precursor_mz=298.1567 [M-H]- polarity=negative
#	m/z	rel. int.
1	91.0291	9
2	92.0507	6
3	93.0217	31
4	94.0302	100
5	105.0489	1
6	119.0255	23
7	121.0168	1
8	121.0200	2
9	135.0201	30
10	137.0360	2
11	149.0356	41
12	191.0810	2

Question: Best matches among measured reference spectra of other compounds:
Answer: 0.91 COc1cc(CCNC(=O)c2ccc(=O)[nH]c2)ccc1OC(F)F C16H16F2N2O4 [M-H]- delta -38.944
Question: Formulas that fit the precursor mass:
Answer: C10H21N9S (-0.3 ppm), C9H23ClFN7O (+1.0 ppm), C11H27Cl2N5 (-1.3 ppm), C8H23FN7O2P (+1.6 ppm), C17H21N3O2 (+2.0 ppm); 22 CHNOPSFCl formulas within 10 ppm
Question: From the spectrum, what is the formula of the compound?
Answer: C17H21N3O2
Question: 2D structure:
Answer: CC(C)C(CNC(=O)c1ccc(O)nc1)Nc1ccccc1
Question: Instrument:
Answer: Bruker timsTOF Pro 2
Question: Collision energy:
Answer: 60 eV
Question: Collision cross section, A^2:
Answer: 183.0
